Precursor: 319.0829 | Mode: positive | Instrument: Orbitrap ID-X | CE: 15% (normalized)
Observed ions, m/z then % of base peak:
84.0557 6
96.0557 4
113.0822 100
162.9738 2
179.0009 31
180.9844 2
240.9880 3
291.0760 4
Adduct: [M+H]+
Precursor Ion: C12H12ClN8O+
Fragments: 113.0822 C4H9N4+; 96.0557 C4H6N3+; 84.0557 C3H6N3+
Formula: C12H11ClN8O
Rdbe: 11
Groups: amide; benzene ring; aryl chloride
Smiles: Cn1cnnc1CNC(=O)c1ccc(-n2cnnn2)cc1Cl
